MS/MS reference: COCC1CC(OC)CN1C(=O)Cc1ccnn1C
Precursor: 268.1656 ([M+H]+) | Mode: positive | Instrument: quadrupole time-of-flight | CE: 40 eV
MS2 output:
67.042,28 = C4H5N+; 68.050,31 = C4H6N+; 71.050,63 = C4H7O+;
80.050,113 = C5H6N+; 82.065,459 = C5H8N+; 95.061,1000 = C5H7N2+;
97.065,54 = C6H9O+; 100.040,37 = C4H6NO2+; 108.044,23 = C6H6NO+;
109.077,35; 114.092,329 = C6H12NO+; 123.056,337 = C6H7N2O+;
134.071,33 = C7H8N3+; 146.118,22 = C7H16NO2+; 176.119,38 = C10H14N3+;
236.140,106 = C12H18N3O2+
CCS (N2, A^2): 163.7
